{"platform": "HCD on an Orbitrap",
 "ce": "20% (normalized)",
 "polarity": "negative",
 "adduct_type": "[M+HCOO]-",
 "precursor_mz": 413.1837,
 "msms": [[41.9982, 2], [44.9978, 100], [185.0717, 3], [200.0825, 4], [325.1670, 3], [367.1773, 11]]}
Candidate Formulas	C11H26FN8O3P (+1.5 ppm), C20H24N4O3 (+1.8 ppm), C16H29FO8 (+2.3 ppm), C18H29N2O4P (-2.7 ppm), C14H25N8O2P (+4.6 ppm); 30 CHNOPSFCl formulas within 5 ppm
Formula	C20H24N4O3
Fragments	367.1773 C20H23N4O3-; 200.0825 C11H10N3O-
Smiles	CC(=O)NC(c1nc(-c2ccc(C(=O)NC3CC3)cc2)no1)C1CCCC1
Name	4-{5-[cyclopentyl(acetamido)methyl]-1,2,4-oxadiazol-3-yl}-N-cyclopropylbenzamide
